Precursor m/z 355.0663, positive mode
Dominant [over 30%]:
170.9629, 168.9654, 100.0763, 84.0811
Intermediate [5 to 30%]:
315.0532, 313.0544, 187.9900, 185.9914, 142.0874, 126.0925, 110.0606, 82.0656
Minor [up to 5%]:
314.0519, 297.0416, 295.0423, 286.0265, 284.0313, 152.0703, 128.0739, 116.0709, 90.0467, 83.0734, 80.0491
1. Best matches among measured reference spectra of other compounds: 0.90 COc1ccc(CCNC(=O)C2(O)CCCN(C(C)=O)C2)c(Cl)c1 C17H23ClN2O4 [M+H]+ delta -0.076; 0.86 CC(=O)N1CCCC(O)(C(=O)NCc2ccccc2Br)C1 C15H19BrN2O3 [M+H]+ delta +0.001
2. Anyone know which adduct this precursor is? [M+H]+
3. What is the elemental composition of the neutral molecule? C15H19BrN2O3
4. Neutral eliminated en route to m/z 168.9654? C8H14N2O3
5. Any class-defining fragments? 84.0811 = tetrahydropyridinium (piperidine type)
6. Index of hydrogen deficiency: 7
7. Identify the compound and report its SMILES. CC(=O)N1CCCC(O)(C(=O)NCc2cccc(Br)c2)C1
8. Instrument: Bruker timsTOF Pro 2
9. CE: 40 eV
10. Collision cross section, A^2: 173.0
